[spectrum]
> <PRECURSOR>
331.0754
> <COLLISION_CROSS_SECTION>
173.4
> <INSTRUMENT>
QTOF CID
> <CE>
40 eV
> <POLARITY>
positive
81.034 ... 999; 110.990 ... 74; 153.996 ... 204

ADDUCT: [M+H]+
FORMULA: C16H14N2O4S
NAME: N2,N2-bis[(furan-2-yl)methyl]thiophene-2,5-dicarboxamide
SMILES: NC(=O)c1ccc(C(=O)N(Cc2ccco2)Cc2ccco2)s1
